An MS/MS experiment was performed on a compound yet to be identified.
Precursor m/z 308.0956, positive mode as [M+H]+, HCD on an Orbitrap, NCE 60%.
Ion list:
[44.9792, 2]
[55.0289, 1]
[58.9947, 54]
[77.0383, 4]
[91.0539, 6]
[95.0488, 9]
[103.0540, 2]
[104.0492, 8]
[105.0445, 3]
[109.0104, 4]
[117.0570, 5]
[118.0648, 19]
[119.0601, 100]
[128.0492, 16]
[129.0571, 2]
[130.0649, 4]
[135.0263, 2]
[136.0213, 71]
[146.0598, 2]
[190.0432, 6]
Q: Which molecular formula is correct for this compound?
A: C16H13N5S
Q: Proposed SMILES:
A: c1ccc(Nc2nnc(Cn3cnc4ccccc43)s2)cc1
Q: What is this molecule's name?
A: 5-(1H-benzimidazol-1-ylmethyl)-N-phenyl-1,3,4-thiadiazol-2-amine
